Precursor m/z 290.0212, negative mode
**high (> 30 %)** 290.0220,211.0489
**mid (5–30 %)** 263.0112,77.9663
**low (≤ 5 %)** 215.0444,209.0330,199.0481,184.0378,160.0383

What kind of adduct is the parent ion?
[M-H]-
Which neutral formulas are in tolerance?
C10H8F3N3O2S (-1.6 ppm), C13H10NO5P (-4.1 ppm), C9H16Cl2FNO2S (+7.5 ppm), C9H10ClN3O6 (+9.2 ppm); 55 CHNOPSFCl formulas within 10 ppm
Write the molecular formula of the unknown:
C10H8F3N3O2S
Annotated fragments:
211.0489 C10H6F3N2-, 77.9663 NO2S-
Putative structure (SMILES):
NS(=O)(=O)c1cnn(-c2cccc(C(F)(F)F)c2)c1
Instrument:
Bruker timsTOF Pro 2
Collision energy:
20 eV
Collision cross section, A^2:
162.2
